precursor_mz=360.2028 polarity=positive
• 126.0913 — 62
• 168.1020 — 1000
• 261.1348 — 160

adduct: [M+H]+
candidate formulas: C18H25N5O3 (-0.6 ppm), C17H33Cl2F2N (-0.8 ppm), C10H29N7O5S (+1.2 ppm), C11H31ClN7O2P (-2.8 ppm), C18H28ClF2N3 (+4.3 ppm); 20 CHNOPSFCl formulas within 5 ppm
formula: C18H25N5O3
precursor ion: C18H26N5O3+
fragments: 261.1348 C13H17N4O2+; 168.1020 C9H14NO2+; 126.0913 C7H12NO+
smiles: Cc1cc2c(c(NC(=O)CC(C)N3CCCCC3=O)nn2C)c(=O)n1C
instrument: Orbitrap ID-X
collision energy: 20% (normalized)
